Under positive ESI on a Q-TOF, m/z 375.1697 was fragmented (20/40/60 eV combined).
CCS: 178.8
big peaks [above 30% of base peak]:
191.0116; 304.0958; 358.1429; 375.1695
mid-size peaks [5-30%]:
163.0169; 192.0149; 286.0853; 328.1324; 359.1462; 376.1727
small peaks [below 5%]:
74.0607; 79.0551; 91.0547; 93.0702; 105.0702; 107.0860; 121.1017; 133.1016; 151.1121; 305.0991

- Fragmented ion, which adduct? [M+H]+
- What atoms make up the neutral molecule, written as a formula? C18H22F4N2O2
- State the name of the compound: 2-{1-[2-fluoro-3-(trifluoromethyl)benzoyl]piperidin-4-yl}oxan-4-amine
- Structure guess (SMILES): NC1CCOC(C2CCN(C(=O)c3cccc(C(F)(F)F)c3F)CC2)C1
